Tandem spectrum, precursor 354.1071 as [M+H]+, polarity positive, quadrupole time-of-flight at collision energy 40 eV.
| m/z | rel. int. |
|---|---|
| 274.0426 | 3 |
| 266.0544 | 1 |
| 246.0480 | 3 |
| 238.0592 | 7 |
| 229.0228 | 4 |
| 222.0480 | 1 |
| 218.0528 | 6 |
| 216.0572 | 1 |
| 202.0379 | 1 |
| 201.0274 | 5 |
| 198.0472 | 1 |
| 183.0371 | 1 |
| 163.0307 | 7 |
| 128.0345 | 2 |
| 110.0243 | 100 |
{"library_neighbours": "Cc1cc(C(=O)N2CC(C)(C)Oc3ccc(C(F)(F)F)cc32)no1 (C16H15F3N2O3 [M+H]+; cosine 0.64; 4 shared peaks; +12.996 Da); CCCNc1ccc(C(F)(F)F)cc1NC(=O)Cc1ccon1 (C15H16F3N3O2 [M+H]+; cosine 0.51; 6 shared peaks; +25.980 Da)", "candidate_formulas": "C16H14F3N3O3 (+3.1 ppm), C18H15N3O5 (-3.8 ppm), C9H19F3N3O6P (+9.8 ppm); 97 CHNOPSFCl formulas within 10 ppm", "formula": "C16H14F3N3O3", "fragments": "274.0426 C13H6F2N3O2+; 238.0592 C11H7F3N3+; 229.0228 C9H4F3N2O2+; 201.0274 C8H4F3N2O+", "smiles": "Cc1cc(-c2nc(-c3ccc(OC(C)C)cc3C(F)(F)F)no2)no1"}
